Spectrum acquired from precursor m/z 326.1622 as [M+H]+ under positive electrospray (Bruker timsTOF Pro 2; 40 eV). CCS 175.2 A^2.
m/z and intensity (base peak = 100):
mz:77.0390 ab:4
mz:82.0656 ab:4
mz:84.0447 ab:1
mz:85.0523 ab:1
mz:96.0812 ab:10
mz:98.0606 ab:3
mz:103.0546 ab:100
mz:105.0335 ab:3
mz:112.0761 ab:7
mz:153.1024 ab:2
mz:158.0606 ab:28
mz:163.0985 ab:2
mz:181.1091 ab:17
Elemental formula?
C17H19N5O2
Propose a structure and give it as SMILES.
c1cn(CC2(O)CCN(Cc3ncc(-c4ccccc4)o3)C2)nn1
